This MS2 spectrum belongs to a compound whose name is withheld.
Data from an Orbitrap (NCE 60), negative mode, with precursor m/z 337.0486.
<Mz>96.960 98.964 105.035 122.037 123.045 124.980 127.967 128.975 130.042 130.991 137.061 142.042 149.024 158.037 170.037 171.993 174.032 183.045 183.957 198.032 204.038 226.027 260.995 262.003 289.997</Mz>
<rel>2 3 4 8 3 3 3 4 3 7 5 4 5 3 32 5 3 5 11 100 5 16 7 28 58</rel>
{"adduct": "[M-H]-", "neutral_mass": "338.0557", "precursor_ion": "C16H14ClO6-", "fragments": "289.997 C14H7ClO5-; 262.003 C13H7ClO4-; 183.957 C7HClO4-; 130.991 C5H4ClO2-; 122.037 C7H6O2-", "formula": "C16H15ClO6", "rdbe": "9", "np_class": "Polyketides > Phloroglucinols", "name": "Griseophenone B", "smiles": "COc1cc(O)c(C(=O)c2c(C)cc(O)cc2OC)c(O)c1Cl"}
